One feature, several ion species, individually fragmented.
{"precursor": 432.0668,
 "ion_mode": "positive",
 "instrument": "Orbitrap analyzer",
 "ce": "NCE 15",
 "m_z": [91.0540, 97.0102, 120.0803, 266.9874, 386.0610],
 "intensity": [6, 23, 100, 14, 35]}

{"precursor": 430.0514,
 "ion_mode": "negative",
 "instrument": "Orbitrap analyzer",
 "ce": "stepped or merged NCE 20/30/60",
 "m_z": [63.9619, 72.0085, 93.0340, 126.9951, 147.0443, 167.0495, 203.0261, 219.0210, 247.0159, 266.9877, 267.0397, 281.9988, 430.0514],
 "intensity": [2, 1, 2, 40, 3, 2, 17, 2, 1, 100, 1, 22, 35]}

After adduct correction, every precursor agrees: 431.0595 from 432.0668 as [M+H]+, 431.0587 from 430.0514 as [M-H]-.
Write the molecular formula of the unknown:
C21H18ClNO5S
Which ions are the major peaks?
from the [M-H]- precursor, 281.9988 C12H9ClNO3S-, 266.9877 C12H8ClO3S-, 203.0261 C12H8ClO-, 126.9951 C6H4ClO-
Connectivity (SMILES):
O=C(O)C(Cc1ccccc1)NS(=O)(=O)c1ccc(Oc2ccccc2Cl)cc1
